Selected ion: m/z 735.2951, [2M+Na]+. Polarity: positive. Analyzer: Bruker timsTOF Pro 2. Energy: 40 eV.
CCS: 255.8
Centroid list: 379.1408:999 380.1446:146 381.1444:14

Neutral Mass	356.1518
Formula	C15H24N4O4S
Fragments	379.1408 C15H24N4NaO4S+
Rdbe	6
